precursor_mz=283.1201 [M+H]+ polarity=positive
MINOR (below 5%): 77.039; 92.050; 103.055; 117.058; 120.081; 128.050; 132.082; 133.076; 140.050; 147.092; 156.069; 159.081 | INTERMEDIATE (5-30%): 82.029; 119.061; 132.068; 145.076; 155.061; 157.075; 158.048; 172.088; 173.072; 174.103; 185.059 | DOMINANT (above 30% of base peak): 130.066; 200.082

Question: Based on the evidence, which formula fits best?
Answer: C15H14N4O2
Question: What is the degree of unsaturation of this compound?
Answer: 11
Question: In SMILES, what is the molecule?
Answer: Cc1cnn(-c2ccccc2)c1NC(=O)Cc1ccon1
Question: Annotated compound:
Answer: N-(4-methyl-1-phenyl-1H-pyrazol-5-yl)-2-(1,2-oxazol-3-yl)acetamide
Question: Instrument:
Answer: Bruker timsTOF Pro 2
Question: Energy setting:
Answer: 40 eV
Question: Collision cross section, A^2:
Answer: 161.8
